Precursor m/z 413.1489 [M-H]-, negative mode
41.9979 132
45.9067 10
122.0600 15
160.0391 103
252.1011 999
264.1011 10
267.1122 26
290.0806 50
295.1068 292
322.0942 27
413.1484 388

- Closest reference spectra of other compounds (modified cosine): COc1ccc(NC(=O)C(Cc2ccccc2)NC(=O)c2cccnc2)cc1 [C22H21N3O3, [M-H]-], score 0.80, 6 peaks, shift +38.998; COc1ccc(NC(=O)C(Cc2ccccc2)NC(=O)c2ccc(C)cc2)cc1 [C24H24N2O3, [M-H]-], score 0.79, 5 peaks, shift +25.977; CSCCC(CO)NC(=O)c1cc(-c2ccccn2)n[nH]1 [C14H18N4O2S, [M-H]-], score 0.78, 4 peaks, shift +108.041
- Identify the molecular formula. C25H22N2O4
- Compound: EiM08-08779
- Structure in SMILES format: COc1cccc(NC(=O)C(Cc2ccccc2)NC(=O)c2cc3ccccc3o2)c1
- Instrument: Orbitrap ID-X
- Energy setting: NCE 20
